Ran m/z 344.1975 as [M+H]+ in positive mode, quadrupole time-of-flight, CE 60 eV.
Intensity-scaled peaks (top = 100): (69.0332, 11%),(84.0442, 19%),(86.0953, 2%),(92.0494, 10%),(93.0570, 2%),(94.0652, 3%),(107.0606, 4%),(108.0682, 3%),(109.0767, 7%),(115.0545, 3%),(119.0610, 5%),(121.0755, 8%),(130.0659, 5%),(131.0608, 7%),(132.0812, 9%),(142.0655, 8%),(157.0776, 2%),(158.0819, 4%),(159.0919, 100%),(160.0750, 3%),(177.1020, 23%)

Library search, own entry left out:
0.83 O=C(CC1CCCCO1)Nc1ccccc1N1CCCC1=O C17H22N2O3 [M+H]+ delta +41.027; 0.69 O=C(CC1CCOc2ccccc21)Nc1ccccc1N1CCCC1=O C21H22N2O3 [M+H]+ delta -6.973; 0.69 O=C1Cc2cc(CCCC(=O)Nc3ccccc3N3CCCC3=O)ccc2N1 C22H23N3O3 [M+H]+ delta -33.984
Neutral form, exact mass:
343.1896
Which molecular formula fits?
C19H25N3O3
Which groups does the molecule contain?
amide, lactam, benzene ring
Enter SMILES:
CC(C)CN1CC(C(=O)Nc2ccccc2N2CCCC2=O)CC1=O
What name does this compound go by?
1-(2-methylpropyl)-5-oxo-N-[2-(2-oxopyrrolidin-1-yl)phenyl]pyrrolidine-3-carboxamide
